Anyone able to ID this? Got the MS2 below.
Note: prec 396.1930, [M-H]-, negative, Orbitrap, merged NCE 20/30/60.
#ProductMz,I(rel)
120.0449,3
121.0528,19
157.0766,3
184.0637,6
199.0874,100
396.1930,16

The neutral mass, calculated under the [M-H]- assumption, is 396.1930 + 1.0073 = 397.2003 Da.
Got 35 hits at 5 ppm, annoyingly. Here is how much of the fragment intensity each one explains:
C22H27N3O4 +0.3 ppm, 100%
C15H27N9O2S -1.4 ppm, 100%
C17H28ClN7O2 +2.5 ppm, 100%
C19H28FN3O5 -2.6 ppm, 100%
Coverage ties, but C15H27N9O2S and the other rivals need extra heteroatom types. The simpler C22H27N3O4 is right (+0.3 ppm; RDBE 11).
Interpretation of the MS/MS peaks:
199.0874 C12H11N2O-, loss of C10H15NO3
184.0637 C11H8N2O-, loss of C11H18NO3
157.0766 C10H9N2-, loss of C12H17NO4
121.0528 C7H7NO-, loss of C15H19N2O3
Product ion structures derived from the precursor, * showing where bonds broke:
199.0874 *Nc1ccc(Oc2ccncc2)cc1C
184.0637 *Nc1ccc(Oc2ccncc2)cc1*
121.0528 *Nc1ccc(O*)cc1C
Pretty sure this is Cc1cc(Oc2ccncc2)ccc1NC(=O)NCC12CCC(CO)(CC1)OC2 - formula checks out as C22H27N3O4.
